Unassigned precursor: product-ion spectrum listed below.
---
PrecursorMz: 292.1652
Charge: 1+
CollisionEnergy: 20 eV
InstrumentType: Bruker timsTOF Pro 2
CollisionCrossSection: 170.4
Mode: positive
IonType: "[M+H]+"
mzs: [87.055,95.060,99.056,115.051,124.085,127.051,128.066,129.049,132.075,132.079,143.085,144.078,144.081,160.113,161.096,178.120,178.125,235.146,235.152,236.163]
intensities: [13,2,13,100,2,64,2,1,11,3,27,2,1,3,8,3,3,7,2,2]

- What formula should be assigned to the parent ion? C15H22N3O3+
- Exercise: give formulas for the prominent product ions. 235.146 C13H19N2O2+; 178.125 C11H16NO+; 161.096 C11H13O+; 143.085 C11H11+; 127.051 C5H7N2O2+; 115.051 C4H7N2O2+; 99.056 C4H7N2O+; 87.055 C3H7N2O+
- Can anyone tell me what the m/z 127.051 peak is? C5H7N2O2+
- How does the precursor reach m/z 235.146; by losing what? C2H3NO
- Elemental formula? C15H21N3O3
- What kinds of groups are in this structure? amide, primary amine, benzene ring
- Suggested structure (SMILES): NCC(=O)NCC(=O)NCC1CCOC1c1ccccc1
- Library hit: 2-amino-N-[({[(2S,3R)-2-phenyloxolan-3-yl]methyl}carbamoyl)methyl]acetamide
